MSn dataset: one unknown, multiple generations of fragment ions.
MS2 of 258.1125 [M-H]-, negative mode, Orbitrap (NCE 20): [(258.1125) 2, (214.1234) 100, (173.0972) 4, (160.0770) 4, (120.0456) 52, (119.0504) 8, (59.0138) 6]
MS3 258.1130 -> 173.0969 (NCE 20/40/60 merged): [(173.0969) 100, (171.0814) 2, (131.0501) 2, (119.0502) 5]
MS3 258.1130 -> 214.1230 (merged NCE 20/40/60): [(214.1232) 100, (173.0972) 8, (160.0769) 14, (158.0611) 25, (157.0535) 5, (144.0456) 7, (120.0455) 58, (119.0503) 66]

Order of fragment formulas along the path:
C15H16NO3- -(CO2)-> C14H16NO-
Anyone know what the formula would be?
C15H17NO3
Structural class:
Organic acids and derivatives > Carboxylic acids and derivatives > Amino acids, peptides, and analogues
2D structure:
CC=CC=CC(CC(=O)O)Nc1ccc(C=O)cc1
